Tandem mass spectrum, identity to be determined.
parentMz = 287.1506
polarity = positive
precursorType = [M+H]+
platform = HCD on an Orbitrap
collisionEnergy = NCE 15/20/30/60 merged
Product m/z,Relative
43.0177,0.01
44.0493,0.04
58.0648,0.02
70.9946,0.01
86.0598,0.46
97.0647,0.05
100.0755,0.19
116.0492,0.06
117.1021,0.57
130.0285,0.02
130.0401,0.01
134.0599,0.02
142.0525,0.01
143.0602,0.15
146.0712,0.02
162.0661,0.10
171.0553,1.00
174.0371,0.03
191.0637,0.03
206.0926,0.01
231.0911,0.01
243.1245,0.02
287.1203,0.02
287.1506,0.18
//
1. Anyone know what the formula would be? C15H18N4O2
2. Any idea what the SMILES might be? O=C(C)NCCN(C)C(=O)c1ccccc1-c1ncc[nH]1
